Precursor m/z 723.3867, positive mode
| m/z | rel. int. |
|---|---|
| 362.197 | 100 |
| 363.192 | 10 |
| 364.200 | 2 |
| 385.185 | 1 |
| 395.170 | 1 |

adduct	[2M+H]+
neutral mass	361.1903
formula	C21H23N5O
fragments	362.197 C21H24N5O+
instrument	Bruker timsTOF Pro 2
collision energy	20 eV
ccs	276.7
